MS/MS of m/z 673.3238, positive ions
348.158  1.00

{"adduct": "[2M+Na]+", "neutral_mass": "325.1678", "formula": "C20H23NO3", "fragments": "348.158 C20H23NNaO3+", "instrument": "Bruker timsTOF Pro 2", "collision_energy": "20/40/60 eV combined", "ccs": "262.1"}
